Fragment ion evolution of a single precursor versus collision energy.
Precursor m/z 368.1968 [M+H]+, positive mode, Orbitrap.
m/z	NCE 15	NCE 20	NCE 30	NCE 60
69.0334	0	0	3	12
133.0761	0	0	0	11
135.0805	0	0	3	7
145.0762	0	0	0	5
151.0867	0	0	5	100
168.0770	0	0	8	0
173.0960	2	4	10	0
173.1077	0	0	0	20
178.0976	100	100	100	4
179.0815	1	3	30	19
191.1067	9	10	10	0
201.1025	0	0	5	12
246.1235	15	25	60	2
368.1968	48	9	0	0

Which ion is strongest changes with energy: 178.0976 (C9H12N3O+) at the low end, 151.0867 (C8H11N2O+) at the high end.
Formula	C21H25N3O3
Smiles	Cc1ccc(OCCCC(=O)N2CCCc3ccc(C(N)=O)nc32)cc1C
